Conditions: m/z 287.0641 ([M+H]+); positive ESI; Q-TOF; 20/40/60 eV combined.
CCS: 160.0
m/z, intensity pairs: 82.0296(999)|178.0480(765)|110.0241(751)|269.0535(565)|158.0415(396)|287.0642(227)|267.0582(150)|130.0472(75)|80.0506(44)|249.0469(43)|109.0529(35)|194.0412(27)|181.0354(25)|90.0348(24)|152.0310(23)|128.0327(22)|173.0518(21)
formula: C12H9F3N2O3
groups: amide, phenol, benzene ring, trifluoromethyl
smiles: O=C(Cc1ccon1)Nc1ccc(O)c(C(F)(F)F)c1
